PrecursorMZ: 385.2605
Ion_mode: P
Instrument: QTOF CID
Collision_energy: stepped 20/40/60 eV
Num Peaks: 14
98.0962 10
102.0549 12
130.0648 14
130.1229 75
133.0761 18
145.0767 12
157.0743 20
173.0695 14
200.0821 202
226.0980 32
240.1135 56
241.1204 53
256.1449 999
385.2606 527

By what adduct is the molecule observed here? [M+H]+. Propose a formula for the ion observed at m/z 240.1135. C14H14N3O+. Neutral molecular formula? C22H32N4O2. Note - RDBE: 9. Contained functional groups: methoxy, urea, benzene ring, piperidine, pyrazole. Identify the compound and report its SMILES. COCC1CCCN(C(=O)Nc2cc(C(C)(C)C)nn2-c2ccccc2C)C1. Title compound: N-[3-tert-butyl-1-(2-methylphenyl)-1H-pyrazol-5-yl]-3-(methoxymethyl)piperidine-1-carboxamide.
